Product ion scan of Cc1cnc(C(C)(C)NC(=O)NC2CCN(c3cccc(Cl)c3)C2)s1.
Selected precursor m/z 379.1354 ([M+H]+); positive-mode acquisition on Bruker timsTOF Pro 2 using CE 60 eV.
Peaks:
m/z|интенсивность %|отнесение
180.0584|9|C8H10N3S+
140.0535|100|C7H10NS+
138.0112|5|C7H5ClN+
112.0223|3|
111.0005|2|
100.0222|9|C4H6NS+
73.0119|9|
CCS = 192.0
